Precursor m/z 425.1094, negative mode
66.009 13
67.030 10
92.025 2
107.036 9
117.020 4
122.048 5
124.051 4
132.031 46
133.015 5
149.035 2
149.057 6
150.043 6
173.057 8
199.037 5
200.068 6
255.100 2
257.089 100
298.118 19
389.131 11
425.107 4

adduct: [M+Cl]-
formula: C15H18N8O5
smiles: C1(n2cnc3c(N)nc(-n4cc(C(=O)NC)cn4)nc32)OC(CO)C(O)C1O
name: Regadenoson
instrument: Orbitrap ID-X, MSn scans merged into one pseudo-MS2
collision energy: NCE 20/30/40/60 merged
